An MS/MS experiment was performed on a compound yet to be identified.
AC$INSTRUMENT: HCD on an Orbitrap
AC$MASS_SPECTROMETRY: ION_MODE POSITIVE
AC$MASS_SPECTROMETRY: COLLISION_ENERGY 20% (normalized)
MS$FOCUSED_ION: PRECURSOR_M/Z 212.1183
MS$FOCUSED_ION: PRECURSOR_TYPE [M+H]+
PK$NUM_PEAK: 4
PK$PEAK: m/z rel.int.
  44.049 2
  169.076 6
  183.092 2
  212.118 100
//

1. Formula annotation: C13H13N3
2. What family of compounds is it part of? Organoheterocyclic compounds / Benzazepines
3. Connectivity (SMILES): c1cnc2cc3c(cc2n1)C1CNCC3C1
4. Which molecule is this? Varenicline
